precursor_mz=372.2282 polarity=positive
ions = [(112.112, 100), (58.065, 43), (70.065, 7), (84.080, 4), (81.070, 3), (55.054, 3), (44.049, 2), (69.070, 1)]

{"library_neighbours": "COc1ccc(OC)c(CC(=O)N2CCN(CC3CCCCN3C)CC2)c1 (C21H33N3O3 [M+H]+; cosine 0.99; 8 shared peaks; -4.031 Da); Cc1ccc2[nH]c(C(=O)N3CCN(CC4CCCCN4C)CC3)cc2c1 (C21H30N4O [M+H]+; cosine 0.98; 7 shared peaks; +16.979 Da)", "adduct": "[M+H]+", "formula": "C21H29N3O3", "precursor_ion": "C21H30N3O3+", "diagnostic_ions": "84.080 = tetrahydropyridinium (piperidine type)", "rdbe": "9", "groups": "amide; methoxy; tertiary amine; benzene ring; piperidine; piperazine; furan", "smiles": "COc1cccc2cc(C(=O)N3CCN(CC4CCCCN4C)CC3)oc12", "instrument": "Orbitrap ID-X", "collision_energy": "60% (normalized)"}
